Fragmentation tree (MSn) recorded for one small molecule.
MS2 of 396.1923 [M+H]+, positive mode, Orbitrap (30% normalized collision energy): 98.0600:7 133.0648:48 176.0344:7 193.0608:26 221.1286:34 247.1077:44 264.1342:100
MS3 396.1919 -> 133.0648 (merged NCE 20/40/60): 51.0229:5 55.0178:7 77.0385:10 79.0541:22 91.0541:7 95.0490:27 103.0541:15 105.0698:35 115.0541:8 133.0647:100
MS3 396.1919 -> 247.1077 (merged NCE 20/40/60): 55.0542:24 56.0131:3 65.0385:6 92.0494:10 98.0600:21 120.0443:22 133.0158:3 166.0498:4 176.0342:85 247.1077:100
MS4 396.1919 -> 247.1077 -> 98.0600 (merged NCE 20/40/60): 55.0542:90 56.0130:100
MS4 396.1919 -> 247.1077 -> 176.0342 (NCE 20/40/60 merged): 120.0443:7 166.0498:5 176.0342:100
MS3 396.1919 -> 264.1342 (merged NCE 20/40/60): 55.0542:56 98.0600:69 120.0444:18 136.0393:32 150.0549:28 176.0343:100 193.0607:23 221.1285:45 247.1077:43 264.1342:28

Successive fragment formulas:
C22H26N3O4+ -(C13H17N3O3)-> C9H9O+
C22H26N3O4+ -(C9H11NO)-> C13H15N2O3+ -(C8H7NO2)-> C5H8NO+
C22H26N3O4+ -(C9H11NO)-> C13H15N2O3+ -(C4H9N)-> C9H6NO3+
C22H26N3O4+ -(C9H8O)-> C13H18N3O3+
Assigned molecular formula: C22H25N3O4
Structure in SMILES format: COc1ccc(C(=O)N2CCCC2)cc1NC(=O)NC1c2ccccc2CC1O
